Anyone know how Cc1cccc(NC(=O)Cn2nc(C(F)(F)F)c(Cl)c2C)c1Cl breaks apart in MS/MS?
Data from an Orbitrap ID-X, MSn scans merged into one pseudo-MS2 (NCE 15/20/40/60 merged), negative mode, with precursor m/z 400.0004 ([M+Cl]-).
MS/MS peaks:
MZ <- c(364.0229, 233.0415, 222.9888, 213.0356, 197.0096, 193.0293, 182.9939, 166.0062, 140.0270, 133.0295, 127.9906, 93.0146, 68.9956)
ab <- c(1.00, 0.03, 0.11, 0.07, 0.37, 0.03, 0.54, 0.03, 0.03, 0.03, 0.05, 0.03, 0.07)
label <- c("C14H11Cl2F3N3O-", NA, "C7H3ClF3N2O-", NA, "C6H5ClF3N2-", NA, "C5H3ClF3N2-", "C8H5ClNO-", "C7H7ClN-", NA, NA, NA, "CF3-")
